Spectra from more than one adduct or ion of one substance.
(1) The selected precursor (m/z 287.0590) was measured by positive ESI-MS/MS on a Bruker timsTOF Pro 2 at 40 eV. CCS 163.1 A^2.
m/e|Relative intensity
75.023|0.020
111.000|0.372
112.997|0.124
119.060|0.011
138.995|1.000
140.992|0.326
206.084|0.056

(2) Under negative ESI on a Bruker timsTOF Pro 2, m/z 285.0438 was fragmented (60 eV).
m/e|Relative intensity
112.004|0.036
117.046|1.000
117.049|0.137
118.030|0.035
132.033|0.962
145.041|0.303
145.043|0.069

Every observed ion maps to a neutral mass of 286.0517 from 287.0590 as [M+H]+; 286.0511 from 285.0438 as [M-H]-.
1. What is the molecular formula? C15H11ClN2O2
2. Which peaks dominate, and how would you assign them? from the [M-H]- precursor, 145.041 C8H5N2O-, 132.033 C7H4N2O-, 118.030 C7H4NO-, 117.046 C7H5N2-
3. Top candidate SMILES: O=C1CN(C(=O)c2ccc(Cl)cc2)c2ccccc2N1
